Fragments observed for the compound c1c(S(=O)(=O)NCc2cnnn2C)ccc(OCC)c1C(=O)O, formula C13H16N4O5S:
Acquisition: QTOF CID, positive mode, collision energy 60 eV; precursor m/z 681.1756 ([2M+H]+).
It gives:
323.081 100 <C13H15N4O4S+>; 147.066 9; 210.022 9 <C9H8NO3S+>; 175.054 9; 221.083 8; 226.043 8; 210.018 7.
Collision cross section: 239.4
